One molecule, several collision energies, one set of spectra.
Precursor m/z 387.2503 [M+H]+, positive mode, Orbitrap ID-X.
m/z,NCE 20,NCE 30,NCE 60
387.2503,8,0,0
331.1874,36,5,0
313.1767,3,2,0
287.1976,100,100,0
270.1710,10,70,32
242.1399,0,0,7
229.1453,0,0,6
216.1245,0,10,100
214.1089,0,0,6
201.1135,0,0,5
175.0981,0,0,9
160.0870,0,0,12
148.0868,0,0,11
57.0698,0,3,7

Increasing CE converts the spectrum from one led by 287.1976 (C15H23N6+) to one led by 216.1245 (C11H14N5+).
Fragments: 331.1874 C16H23N6O2+; 287.1976 C15H23N6+; 270.1710 C15H20N5+; 216.1245 C11H14N5+; 160.0870 C9H10N3+; 148.0868 C8H10N3+
Formula: C20H30N6O2
Smiles: Cc1nn(-c2nccnc2N2CCC(NC(=O)OC(C)(C)C)CC2)c(C)c1C
